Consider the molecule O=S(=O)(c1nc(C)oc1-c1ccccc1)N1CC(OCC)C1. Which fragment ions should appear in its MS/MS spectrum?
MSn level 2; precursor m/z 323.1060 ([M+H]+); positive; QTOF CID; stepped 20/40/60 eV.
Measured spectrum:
323.1067 (50, C15H19N2O4S+), 277.0650 (26, C13H13N2O3S+), 251.0491 (3, C11H11N2O3S+), 240.0330 (6), 222.0226 (43, C10H8NO3S+), 187.0872 (7), 172.0763 (22), 160.0766 (8, C10H10NO+), 158.0608 (22, C10H8NO+), 152.0171 (3), 146.0614 (2, C9H8NO+), 144.0814 (5), 130.0657 (8, C9H8N+), 117.0341 (4), 116.0508 (9, C8H6N+), 105.0343 (100), 103.0552 (17), 91.0551 (2), 89.0394 (23), 77.0395 (30, C6H5+)
CCS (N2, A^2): 172.2
